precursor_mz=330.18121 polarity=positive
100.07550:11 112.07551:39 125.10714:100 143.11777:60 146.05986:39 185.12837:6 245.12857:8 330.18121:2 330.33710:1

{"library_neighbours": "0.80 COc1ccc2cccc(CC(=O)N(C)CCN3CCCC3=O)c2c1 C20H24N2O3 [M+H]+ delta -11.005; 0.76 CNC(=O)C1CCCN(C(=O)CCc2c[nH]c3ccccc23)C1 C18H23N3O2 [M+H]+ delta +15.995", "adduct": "[M+H]+", "neutral_mass": "329.1739", "formula": "C18H23N3O3", "fragments": "143.11777 C7H15N2O+, 125.10714 C7H13N2+, 112.07551 C6H10NO+", "smiles": "O=C(CC1CC(=O)Nc2ccccc21)N(C)CCN1CCCC1=O", "instrument": "Orbitrap ID-X", "collision_energy": "NCE 30%"}
